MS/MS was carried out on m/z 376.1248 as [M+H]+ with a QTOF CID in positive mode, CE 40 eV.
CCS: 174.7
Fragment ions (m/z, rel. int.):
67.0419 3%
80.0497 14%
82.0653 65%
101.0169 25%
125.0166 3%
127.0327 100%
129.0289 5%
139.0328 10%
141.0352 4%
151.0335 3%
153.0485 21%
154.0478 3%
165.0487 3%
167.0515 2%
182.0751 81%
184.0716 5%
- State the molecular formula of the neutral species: C17H18FN5O2S
- Translate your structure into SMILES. Fc1ccc(OCc2noc(CN3CCN(c4nccs4)CC3)n2)cc1
